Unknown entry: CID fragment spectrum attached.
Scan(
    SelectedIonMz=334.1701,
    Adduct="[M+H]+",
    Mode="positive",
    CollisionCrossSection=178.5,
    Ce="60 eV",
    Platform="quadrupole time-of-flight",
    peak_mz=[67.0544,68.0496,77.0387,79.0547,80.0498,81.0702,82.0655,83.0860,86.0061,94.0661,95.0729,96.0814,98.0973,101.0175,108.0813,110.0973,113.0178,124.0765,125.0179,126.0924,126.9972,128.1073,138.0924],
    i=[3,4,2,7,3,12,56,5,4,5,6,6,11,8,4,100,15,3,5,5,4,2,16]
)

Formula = C16H23N5OS
Smiles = c1csc(NC(=O)CN2CCCCC2Cn2nc(C)cc2C)n1
